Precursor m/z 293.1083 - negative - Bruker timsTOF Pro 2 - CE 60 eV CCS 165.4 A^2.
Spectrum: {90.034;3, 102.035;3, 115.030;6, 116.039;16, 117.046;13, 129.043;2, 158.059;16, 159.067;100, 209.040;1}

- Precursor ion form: [M-H]-
- Top-ranked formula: C13H18N4O2S
- What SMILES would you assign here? CCS(=O)(=O)Nc1ccccc1-c1nncn1C(C)C
